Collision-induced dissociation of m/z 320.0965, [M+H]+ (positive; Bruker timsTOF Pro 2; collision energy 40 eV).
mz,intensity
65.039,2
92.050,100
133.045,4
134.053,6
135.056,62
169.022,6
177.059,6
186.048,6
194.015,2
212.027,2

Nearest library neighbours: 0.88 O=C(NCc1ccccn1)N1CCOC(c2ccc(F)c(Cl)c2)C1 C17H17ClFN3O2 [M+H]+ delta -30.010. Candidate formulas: C10H23Cl2N3O2S (+1.3 ppm), C16H15ClFN3O (+1.4 ppm), C8H19ClFN5O3S (+3.5 ppm), C11H24Cl2NO3P (+6.7 ppm), C11H17F4NO3S (+8.4 ppm); 56 CHNOPSFCl formulas within 10 ppm. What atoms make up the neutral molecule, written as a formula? C16H15ClFN3O. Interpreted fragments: 135.056 C7H7N2O+, 134.053 C9H7F+, 92.050 C6H6N+. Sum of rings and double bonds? 10. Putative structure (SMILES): O=C(NCc1ccccn1)N1CCc2c(Cl)cc(F)cc2C1.
